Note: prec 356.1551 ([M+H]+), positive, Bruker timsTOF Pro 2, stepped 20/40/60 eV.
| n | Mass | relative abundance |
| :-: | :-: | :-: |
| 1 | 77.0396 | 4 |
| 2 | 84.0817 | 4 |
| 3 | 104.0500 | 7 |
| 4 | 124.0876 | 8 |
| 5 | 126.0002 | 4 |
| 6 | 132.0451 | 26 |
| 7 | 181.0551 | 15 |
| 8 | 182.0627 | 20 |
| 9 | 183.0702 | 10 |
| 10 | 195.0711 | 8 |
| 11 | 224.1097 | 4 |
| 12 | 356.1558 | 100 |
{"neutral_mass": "355.1467", "candidate_formulas": "C14H24ClF2N3O3 (+1.1 ppm), C18H21N5OS (+3.2 ppm), C12H21ClF3N7 (-5.9 ppm), C12H26ClN5O3S (+9.4 ppm); 59 CHNOPSFCl formulas within 10 ppm", "formula": "C18H21N5OS", "diagnostic_ions": "84.0817 = tetrahydropyridinium (piperidine type); 77.0396 = phenyl", "groups": "thioether, benzene ring, piperidine", "name": "2-({[4-cyclopropyl-5-(piperidin-1-yl)-4H-1,2,4-triazol-3-yl]sulfanyl}methyl)-1,3-benzoxazole", "smiles": "C1CCCCN1c1nnc(SCc2nc3ccccc3o2)n1C1CC1"}
